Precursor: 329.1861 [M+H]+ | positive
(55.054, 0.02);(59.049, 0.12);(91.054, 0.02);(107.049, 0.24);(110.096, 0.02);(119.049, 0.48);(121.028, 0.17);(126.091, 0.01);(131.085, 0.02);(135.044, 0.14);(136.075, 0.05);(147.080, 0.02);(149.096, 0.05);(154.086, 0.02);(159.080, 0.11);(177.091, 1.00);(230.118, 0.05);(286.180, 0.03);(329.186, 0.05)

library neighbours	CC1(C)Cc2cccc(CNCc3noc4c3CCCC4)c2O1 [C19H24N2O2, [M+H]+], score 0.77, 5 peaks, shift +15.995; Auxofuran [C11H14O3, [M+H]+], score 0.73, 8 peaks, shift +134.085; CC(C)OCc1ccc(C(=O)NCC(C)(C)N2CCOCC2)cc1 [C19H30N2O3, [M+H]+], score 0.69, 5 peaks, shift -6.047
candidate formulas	C19H24N2O3 (+0.4 ppm), C12H30ClN4O2P (-2.0 ppm), C14H27F3N2OS (-2.4 ppm); 18 CHNOPSFCl formulas within 5 ppm
formula	C19H24N2O3
precursor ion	C19H25N2O3+
groups	amide, benzene ring
smiles	CCCCOc1ccccc1C(=O)Nc1onc2c1CC(C)CC2
instrument	Orbitrap ID-X
collision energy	NCE 30%
